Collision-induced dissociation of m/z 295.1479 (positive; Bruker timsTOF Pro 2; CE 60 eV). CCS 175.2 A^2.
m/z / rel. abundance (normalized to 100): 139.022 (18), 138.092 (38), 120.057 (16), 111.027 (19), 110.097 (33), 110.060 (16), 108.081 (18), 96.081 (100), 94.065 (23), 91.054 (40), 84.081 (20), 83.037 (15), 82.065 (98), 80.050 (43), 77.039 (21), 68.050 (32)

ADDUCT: [M+H]+
FORMULA: C15H22N2O2S
SMILES: CSc1ccc(OCCN2CCC(C(N)=O)CC2)cc1
